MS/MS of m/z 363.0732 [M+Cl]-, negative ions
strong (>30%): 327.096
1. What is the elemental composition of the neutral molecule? C15H15F3N2O3
2. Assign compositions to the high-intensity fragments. 327.096 C15H14F3N2O3-
3. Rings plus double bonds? 8
4. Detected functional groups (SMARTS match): amide; lactam; phenol; benzene ring; piperazine; trifluoromethyl
5. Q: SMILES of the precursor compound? O=C(c1cc(O)ccc1C(F)(F)F)N1CCN(C2CC2)C(=O)C1
6. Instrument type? Orbitrap ID-X
7. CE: NCE 20%
